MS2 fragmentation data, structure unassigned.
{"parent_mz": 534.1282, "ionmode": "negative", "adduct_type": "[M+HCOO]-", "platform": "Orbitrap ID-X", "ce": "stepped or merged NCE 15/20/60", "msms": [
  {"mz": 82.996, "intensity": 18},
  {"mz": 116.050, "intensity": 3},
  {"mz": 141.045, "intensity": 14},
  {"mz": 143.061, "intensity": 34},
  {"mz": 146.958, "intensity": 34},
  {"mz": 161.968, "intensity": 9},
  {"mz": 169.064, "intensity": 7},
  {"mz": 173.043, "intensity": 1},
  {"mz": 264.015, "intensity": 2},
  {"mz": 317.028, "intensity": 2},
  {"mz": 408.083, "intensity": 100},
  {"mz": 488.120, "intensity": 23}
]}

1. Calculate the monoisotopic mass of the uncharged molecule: 489.1293
2. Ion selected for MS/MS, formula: C26H24N5O4S2-
3. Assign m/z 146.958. C4H3O2S2-
4. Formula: C25H23N5O2S2
5. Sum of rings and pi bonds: 17
6. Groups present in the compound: aniline nitrogen, nitrile, sulfonamide, benzene ring, thiophene, imidazole
7. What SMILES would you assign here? c1ccccc1CC1CN(Cc2cnc[nH]2)c2ccc(C#N)cc2CN1S(=O)(=O)c1cccs1
